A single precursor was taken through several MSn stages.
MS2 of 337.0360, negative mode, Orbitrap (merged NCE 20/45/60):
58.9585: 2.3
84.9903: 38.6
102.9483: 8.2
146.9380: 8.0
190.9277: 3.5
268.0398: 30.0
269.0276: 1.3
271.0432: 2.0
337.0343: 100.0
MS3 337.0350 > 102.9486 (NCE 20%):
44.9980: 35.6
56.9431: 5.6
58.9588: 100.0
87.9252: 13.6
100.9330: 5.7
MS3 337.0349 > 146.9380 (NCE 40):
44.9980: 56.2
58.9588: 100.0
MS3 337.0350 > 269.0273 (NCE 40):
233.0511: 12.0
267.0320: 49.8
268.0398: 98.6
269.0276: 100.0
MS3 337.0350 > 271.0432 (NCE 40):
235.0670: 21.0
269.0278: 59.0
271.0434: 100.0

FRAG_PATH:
C16H9ClF3N2O- -(CH2F2O)-> C15H7ClFN2-
C16H9ClF3N2O- -(CF2O)-> C15H9ClFN2-
Precursor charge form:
[M-H]-
MolecularFormula:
C16H10ClF3N2O
Identify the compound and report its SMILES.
FC(F)(F)Oc1ccc(Nc2ccc3cccc(Cl)c3n2)cc1
